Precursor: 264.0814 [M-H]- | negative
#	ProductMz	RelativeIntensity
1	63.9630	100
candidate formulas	C12H15N3O2S (+0.7 ppm), C12H12F5N (-1.2 ppm), C9H13F6NO (-5.5 ppm); 23 CHNOPSFCl formulas within 10 ppm
formula	C12H15N3O2S
fragments	63.9630 O2S-
smiles	Cc1n[nH]c(C)c1NS(=O)(=O)Cc1ccccc1
instrument	Bruker timsTOF Pro 2
collision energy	60 eV
ccs	159.4
